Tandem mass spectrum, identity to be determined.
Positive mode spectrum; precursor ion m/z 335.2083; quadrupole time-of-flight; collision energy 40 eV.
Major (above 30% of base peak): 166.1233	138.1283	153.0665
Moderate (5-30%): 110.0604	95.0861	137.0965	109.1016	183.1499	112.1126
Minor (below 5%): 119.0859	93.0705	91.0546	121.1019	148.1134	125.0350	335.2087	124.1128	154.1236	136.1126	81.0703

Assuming [M+H]+, what neutral mass results? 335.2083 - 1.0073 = 334.2010 Da.
How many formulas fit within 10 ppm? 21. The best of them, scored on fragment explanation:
C17H26N4O3 +1.6 ppm, 100%
C11H27N8O2P +4.7 ppm, 100%
C10H23FN10O2 +6.2 ppm, 100%
C13H22N10O +9.6 ppm, 80%
Rather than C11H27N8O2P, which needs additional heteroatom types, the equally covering C17H26N4O3 is selected (+1.6 ppm, RDBE 7).
Consistent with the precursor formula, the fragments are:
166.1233 C10H16NO+, loss of C7H11N3O2
153.0665 C7H9N2O2+, loss of C10H18N2O
138.1283 C9H16N+, loss of C8H11N3O3
137.0965 C9H13O+, loss of C8H14N4O2
110.0604 C6H8NO+, loss of C11H19N3O2
109.1016 C8H13+, loss of C9H14N4O3
95.0861 C7H11+, loss of C10H16N4O3
Cleavage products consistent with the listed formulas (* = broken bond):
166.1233 *C(=O)C1CNCC12CCCCC2
153.0665 *Cc1cn(CC)c(=O)[nH]c1=O
138.1283 *C1CNCC12CCCCC2
95.0861 *CC1(*)CCCCC1
We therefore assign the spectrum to C1(C(=O)NCc2cn(CC)c(=O)[nH]c2=O)CNCC12CCCCC2, a compound of formula C17H26N4O3.
